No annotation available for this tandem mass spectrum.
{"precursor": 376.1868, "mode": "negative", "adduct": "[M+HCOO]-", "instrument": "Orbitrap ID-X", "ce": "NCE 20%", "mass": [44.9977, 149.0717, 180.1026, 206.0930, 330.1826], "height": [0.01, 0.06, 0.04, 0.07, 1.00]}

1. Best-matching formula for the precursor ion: C19H26N3O5-
2. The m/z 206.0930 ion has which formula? C10H12N3O2-
3. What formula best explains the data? C18H25N3O3
4. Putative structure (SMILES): CNC(=O)c1ccc(NC(=O)CNC(=O)CCC2CCCC2)cc1
